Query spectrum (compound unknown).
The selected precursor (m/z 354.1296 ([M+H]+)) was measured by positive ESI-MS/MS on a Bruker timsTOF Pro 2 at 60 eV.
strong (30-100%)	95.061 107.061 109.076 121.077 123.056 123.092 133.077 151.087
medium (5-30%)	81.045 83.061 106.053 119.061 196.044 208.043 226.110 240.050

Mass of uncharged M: 353.1212
Composition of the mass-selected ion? C14H15F3N7O+
Which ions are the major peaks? 123.092 C7H11N2+, 121.077 C7H9N2+, 95.061 C5H7N2+
The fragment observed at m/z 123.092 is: C7H11N2+
Identify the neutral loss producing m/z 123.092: C7H4F3N5O
Candidate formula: C14H14F3N7O
What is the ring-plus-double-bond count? 10
Annotated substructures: imidazole, trifluoromethyl
SMILES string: Cn1ccnc1C1OCCC1Nc1ccc2nnc(C(F)(F)F)n2n1
